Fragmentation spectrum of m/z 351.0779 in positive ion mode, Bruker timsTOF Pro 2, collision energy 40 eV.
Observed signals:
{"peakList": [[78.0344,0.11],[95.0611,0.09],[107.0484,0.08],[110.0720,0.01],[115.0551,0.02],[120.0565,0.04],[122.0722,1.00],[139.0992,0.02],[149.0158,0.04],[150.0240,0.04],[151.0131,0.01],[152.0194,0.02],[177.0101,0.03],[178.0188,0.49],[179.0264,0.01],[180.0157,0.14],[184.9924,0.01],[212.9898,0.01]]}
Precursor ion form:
[M+H]+
Ion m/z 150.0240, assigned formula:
C9H7Cl+
Determine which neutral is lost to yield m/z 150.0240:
C7H10ClN4O
Formula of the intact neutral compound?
C16H16Cl2N4O
How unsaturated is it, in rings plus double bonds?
10
Functional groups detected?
amide, benzene ring, aryl chloride
Please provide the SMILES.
O=C(NC1(c2nnc[nH]2)CCC1)C1CC1c1ccc(Cl)c(Cl)c1
Record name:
2-(3,4-dichlorophenyl)-N-[1-(4H-1,2,4-triazol-3-yl)cyclobutyl]cyclopropane-1-carboxamide
